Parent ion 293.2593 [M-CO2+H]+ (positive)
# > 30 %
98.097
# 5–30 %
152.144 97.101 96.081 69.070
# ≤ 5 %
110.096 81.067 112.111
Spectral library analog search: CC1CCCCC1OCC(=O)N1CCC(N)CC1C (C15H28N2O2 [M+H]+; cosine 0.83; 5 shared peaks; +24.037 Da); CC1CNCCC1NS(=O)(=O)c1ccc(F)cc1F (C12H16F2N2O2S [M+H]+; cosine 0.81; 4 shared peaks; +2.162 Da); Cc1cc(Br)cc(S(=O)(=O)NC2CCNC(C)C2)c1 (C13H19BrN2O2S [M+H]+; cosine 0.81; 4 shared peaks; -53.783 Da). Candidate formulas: C19H32N2O3 (+1.7 ppm), C16H33FN2O4 (-1.7 ppm), C17H37O4P (-3.3 ppm), C13H33N6O2P (+4.7 ppm), C15H28N8O (+9.7 ppm); 16 CHNOPSFCl formulas within 10 ppm. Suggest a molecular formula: C19H32N2O3. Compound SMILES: O=C(O)C1(C(=O)NCC2CCN(CC3CC3)CC2)CCCCCC1. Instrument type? Bruker timsTOF Pro 2. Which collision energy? 60 eV. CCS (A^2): 175.3.
